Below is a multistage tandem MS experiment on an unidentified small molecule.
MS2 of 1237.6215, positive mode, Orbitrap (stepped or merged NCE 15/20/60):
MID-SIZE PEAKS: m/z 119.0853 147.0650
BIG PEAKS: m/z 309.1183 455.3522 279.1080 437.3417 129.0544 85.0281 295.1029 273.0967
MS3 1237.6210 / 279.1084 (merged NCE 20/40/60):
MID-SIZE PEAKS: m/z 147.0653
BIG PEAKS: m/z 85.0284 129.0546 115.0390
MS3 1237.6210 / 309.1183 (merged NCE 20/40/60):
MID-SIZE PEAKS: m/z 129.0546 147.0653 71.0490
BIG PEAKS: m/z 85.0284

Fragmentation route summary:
C59H97O27+, minus C48H78O19 gives C11H19O8+
C59H97O27+, minus C47H76O18 gives C12H21O9+
1. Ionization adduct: [M+H]+
2. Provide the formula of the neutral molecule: C59H96O27
3. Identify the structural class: Terpene glycosides
4. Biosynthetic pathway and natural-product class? Terpenoids; Triterpenoids; Oleanane triterpenoids
5. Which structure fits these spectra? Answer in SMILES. CC1OC(OC2C(CO)OC(OCC3OC(OC(=O)C45CCC(C)(C)CC4C4=CCC6C7(C)CCC(OC8OCC(O)C(OC9OC(CO)C(O)C(O)C9O)C8O)C(C)(CO)C7CCC6(C)C4(C)CC5)C(O)C(O)C3O)C(O)C2O)C(O)C(O)C1O
6. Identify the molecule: leiyemudanoside B
7. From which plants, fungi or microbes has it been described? Akebia trifoliata, Akebia quinata
